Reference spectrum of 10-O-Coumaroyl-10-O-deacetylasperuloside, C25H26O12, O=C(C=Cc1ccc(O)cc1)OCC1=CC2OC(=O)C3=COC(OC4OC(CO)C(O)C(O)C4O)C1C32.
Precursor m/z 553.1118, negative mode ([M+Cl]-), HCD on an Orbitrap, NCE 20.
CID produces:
High (> 30 %): 147.045 [C9H7O2-]	191.034 [C10H7O4-]	517.135 [C25H25O12-] | Mid (5–30 %): 163.040 [C9H7O3-]
